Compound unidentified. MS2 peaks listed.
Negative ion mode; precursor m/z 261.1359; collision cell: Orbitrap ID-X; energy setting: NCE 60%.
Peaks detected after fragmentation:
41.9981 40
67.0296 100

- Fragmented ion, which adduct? [M-H]-
- Based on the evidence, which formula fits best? C13H18N4O2
- Structure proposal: CC(Cn1cccn1)(NC(=O)C1CC=CC1)C(N)=O
